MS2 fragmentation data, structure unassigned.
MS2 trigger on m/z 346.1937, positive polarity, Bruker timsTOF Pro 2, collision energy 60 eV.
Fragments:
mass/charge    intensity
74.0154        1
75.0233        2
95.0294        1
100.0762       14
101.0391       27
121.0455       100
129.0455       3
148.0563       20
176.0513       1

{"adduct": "[M+H]+", "neutral_mass": "345.1853", "precursor_ion": "C19H25FN3O2+", "fragments": "148.0563 C9H7FN+, 100.0762 C5H10NO+", "diagnostic_ions": "100.0762 = methylene-morpholinium", "formula": "C19H24FN3O2", "rdbe": "9", "groups": "tertiary amine; benzene ring; morpholine; pyrrolidine; aryl fluoride", "smiles": "Fc1cccc(-c2nc(CN3CCC(CN4CCOCC4)C3)co2)c1"}
